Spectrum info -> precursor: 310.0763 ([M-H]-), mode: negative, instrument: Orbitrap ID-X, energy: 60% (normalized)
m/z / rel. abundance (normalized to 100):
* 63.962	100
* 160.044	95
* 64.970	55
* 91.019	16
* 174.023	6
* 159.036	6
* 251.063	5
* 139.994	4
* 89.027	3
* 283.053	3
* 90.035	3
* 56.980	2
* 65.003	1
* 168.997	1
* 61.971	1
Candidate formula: C14H17NO5S
Q: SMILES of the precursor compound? COc1cc(C(=O)O)ccc1S(=O)(=O)NC1CC=CCC1
